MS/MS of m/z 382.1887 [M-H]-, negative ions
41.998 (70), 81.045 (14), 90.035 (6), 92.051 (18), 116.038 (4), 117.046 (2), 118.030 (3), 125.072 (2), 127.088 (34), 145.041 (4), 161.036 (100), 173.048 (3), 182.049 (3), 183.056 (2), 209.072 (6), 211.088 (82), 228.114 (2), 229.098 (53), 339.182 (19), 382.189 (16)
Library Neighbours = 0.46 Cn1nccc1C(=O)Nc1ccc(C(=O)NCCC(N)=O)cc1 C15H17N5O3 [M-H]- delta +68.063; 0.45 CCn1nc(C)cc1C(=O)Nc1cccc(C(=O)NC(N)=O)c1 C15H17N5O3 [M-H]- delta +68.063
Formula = C20H25N5O3
Fragments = 339.182 C19H23N4O2-; 229.098 C13H13N2O2-; 211.088 C13H11N2O-; 161.036 C8H5N2O2-; 127.088 C6H11N2O-; 92.051 C6H6N-; 81.045 C4H5N2-; 41.998 CNO-
Diagnostic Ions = 41.998 = cyanate
Smiles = CCn1nc(C)cc1C(=O)Nc1ccccc1C(=O)N1CCC(C(N)=O)CC1
Instrument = Orbitrap ID-X, MSn scans merged into one pseudo-MS2
Collision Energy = merged NCE 20/40/45/60
